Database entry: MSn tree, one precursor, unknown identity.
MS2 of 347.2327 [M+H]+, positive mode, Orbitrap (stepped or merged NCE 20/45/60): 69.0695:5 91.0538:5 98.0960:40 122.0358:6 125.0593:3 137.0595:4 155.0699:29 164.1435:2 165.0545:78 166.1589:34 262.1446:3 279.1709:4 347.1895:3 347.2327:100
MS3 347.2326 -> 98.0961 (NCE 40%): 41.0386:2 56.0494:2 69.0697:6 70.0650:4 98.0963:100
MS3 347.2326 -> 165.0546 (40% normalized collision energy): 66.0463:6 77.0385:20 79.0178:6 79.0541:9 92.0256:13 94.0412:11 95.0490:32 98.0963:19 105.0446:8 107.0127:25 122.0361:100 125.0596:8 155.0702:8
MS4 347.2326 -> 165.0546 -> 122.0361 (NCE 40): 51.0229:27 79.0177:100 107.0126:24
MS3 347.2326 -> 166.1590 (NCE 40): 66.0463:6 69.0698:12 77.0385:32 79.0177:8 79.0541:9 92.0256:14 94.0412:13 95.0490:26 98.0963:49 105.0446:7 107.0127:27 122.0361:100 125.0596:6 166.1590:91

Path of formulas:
C20H31N2O3+ -(C14H19NO3)-> C6H12N+
C20H31N2O3+ -(C11H22N2)-> C9H9O3+ -(C2H3O)-> C7H6O2+
C20H31N2O3+ -(C9H11NO3)-> C11H20N+
Formula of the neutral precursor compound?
C20H30N2O3
Structure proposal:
COc1cc(OC)cc(C(=O)NCC2CCN(C3CCCC3)CC2)c1
